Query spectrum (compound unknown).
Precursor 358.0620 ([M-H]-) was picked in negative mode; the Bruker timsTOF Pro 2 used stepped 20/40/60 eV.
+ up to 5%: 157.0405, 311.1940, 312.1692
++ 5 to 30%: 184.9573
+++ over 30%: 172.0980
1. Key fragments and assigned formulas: 184.9573 C8H3Cl2O-, 172.0980 C8H14NO3-
2. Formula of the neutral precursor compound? C16H19Cl2NO4
3. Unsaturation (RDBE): 7
4. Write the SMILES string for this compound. O=C(O)CCN(C(=O)Cc1ccc(Cl)cc1Cl)C1CCOCC1
5. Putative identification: 3-[2-(2,4-dichlorophenyl)-N-(oxan-4-yl)acetamido]propanoic acid
